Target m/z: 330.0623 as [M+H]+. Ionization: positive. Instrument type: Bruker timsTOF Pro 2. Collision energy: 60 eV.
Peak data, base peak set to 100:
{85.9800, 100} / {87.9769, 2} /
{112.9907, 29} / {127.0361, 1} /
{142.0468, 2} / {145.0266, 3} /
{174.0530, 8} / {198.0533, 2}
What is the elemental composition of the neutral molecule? C14H11ClF3N3O
Candidate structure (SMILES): CCN(C(=O)c1ncncc1Cl)c1ccc(C(F)(F)F)cc1
